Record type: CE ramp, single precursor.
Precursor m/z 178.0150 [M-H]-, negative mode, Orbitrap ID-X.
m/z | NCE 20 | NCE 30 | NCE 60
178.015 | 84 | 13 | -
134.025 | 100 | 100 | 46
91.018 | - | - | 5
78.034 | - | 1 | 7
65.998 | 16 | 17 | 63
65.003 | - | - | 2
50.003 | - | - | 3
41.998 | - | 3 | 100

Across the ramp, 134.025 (C7H4NO2-) is the base peak at the low end and 41.998 (CNO-) at the high end.
Question: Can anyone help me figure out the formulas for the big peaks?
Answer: 134.025 C7H4NO2-, 41.998 CNO-
Question: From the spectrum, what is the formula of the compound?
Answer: C8H5NO4
Question: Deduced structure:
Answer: c1cc2[nH]c(=O)oc2cc1C(=O)O
